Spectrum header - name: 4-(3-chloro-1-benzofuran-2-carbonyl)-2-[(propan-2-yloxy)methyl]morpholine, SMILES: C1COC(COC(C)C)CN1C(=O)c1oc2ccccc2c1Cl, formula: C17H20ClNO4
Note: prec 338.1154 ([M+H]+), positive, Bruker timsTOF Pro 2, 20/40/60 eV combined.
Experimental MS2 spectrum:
178.990(100) 296.069(55) 123.000(37) 278.058(10) 338.116(6) 223.017(5) 100.076(3) 222.032(2)
